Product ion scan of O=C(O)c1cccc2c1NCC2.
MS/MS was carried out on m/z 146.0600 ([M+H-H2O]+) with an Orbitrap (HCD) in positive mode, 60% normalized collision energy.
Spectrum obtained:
<peakList>
  <pt m_z="91.0539" height="1.00"/>
  <pt m_z="65.0383" height="0.40"/>
  <pt m_z="118.0648" height="0.07"/>
  <pt m_z="117.0571" height="0.05"/>
  <pt m_z="116.0492" height="0.03"/>
  <pt m_z="89.0382" height="0.02"/>
</peakList>
